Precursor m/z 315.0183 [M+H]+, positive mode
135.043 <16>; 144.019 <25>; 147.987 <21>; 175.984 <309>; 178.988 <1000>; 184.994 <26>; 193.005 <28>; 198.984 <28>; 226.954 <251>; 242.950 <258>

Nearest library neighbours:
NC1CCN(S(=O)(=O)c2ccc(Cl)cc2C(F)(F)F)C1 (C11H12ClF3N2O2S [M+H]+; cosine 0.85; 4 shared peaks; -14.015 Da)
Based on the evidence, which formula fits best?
C10H10ClF3N2O2S
Fragment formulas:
242.950 C7H3ClF3O2S+; 226.954 C7H3ClF3OS+; 178.988 C7H3ClF3+
Structure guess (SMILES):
O=S(=O)(NC1CNC1)c1ccc(Cl)cc1C(F)(F)F
Which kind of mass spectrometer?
Bruker timsTOF Pro 2
Collision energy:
40 eV
CCS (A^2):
163.3
